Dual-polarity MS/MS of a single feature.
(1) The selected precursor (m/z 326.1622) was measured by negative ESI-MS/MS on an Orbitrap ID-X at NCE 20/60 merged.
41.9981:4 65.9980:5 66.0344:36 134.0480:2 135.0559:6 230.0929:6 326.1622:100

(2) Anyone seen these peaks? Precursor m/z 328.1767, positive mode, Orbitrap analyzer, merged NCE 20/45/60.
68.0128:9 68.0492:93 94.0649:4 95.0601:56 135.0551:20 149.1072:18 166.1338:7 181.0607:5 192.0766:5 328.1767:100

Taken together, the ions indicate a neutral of 327.1695 from 326.1622 as [M-H]-; 327.1694 from 328.1767 as [M+H]+.
- Formula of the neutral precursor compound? C17H21N5O2
- Fragmentation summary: from the [M-H]- precursor, 230.0929 C12H12N3O2-; 135.0559 C7H7N2O-; 66.0344 C4H4N-; 41.9981 CNO-
- Any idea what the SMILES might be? Cn1cc(CC2CCN(C(=O)c3cc(=O)[nH]c(C4CC4)n3)C2)cn1
